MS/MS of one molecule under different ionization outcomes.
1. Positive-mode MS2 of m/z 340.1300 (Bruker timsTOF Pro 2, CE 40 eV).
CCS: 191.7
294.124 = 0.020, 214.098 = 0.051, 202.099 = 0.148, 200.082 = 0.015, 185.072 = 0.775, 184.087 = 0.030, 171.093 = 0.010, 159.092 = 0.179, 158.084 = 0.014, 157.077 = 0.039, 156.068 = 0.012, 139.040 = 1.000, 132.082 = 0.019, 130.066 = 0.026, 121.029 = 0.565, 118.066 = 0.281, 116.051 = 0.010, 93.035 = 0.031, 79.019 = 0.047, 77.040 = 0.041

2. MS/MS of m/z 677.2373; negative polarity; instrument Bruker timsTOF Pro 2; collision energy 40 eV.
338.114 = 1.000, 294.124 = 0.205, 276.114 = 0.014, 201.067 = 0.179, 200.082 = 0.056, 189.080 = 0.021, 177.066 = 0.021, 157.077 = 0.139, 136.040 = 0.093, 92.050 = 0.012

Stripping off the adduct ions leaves 339.1227 from 340.1300 as [M+H]+, 339.1223 from 677.2373 as [2M-H]-.
Give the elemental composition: C18H17N3O4
Label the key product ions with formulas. from the [2M-H]- precursor, 338.114 C18H16N3O4-; 294.124 C17H16N3O2-; 201.067 C11H9N2O2-; 157.077 C10H9N2-; 136.040 C7H6NO2-
Molecular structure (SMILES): Cc1oc(CNC(=O)c2cnn(-c3ccccc3)c2C)cc1C(=O)O
What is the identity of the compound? 2-methyl-5-{[(5-methyl-1-phenyl-1H-pyrazol-4-yl)formamido]methyl}furan-3-carboxylic acid
